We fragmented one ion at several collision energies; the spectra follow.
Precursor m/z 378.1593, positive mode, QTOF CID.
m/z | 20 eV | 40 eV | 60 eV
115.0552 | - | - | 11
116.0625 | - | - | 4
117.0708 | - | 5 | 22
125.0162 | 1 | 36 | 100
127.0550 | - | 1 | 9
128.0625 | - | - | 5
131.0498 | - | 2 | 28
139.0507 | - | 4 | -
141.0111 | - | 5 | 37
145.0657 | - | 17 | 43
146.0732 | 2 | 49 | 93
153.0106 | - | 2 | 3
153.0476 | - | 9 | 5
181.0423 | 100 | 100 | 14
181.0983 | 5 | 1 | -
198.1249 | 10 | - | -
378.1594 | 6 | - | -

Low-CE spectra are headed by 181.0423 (C10H10ClO+); high-CE spectra are headed by 125.0162 (C7H6Cl+).
{"adduct": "[M+H]+", "fragments": "181.0423 C10H10ClO+, 145.0657 C10H9O+, 141.0111 C7H6ClO+, 131.0498 C9H7O+, 125.0162 C7H6Cl+, 117.0708 C9H9+, 115.0552 C9H7+", "formula": "C19H24ClN3O3", "smiles": "CCCc1noc(CCCC(=O)NC2CCCOc3cc(Cl)ccc32)n1"}
